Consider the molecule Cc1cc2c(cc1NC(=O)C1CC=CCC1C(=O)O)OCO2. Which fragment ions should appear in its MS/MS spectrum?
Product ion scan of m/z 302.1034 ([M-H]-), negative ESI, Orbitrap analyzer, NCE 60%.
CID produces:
s > 30 %: 148.0396 [C8H6NO2-] 122.0604 [C7H8NO-] 121.0526 [C7H7NO-] 107.0496 [C7H7O-] 120.0448 [C7H6NO-]
m 5–30 %: 150.0552 [C8H8NO2-] 133.0288 [C8H5O2-] 151.0392 [C8H7O3-] 68.0136 [C3H2NO-] 132.0447 [C8H6NO-] 41.9980 [CNO-] 65.9979 [C3NO-] 92.0499 [C6H6N-] 174.0552 [C10H8NO2-] 149.0473 [C8H7NO2-] 107.0370 [C6H5NO-]
